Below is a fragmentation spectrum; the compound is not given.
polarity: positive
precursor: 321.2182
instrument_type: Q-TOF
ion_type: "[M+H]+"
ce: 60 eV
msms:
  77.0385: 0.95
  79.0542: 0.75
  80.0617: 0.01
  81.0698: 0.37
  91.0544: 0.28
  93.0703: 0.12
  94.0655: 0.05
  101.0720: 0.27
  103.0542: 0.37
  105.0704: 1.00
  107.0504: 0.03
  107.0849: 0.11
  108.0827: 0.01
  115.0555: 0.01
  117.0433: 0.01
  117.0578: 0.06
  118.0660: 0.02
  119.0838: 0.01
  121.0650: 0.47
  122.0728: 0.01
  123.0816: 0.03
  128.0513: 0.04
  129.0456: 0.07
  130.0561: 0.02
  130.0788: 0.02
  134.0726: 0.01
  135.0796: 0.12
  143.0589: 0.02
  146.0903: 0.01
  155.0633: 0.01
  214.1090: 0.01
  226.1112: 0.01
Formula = C18H28N2O3
Smiles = C1(O)CCC(NC(=O)NC(C)COc2c(C)cccc2C)CC1
Name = 3-[1-(2,6-dimethylphenoxy)propan-2-yl]-1-(4-hydroxycyclohexyl)urea
